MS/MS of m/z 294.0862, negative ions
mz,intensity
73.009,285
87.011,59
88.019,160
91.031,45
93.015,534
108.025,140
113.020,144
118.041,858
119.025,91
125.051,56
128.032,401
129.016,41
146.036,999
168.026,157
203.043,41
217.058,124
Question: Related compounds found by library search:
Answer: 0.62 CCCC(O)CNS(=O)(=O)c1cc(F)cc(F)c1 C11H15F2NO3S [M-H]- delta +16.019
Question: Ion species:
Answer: [M-H]-
Question: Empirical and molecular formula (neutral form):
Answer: C14H12F3N3O
Question: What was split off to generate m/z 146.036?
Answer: C7H7F3
Question: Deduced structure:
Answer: CN(CC(=O)Nc1cc(F)cc(F)c1)c1ncccc1F
Question: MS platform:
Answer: Bruker timsTOF Pro 2
Question: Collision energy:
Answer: 60 eV
Question: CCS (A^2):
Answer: 177.0
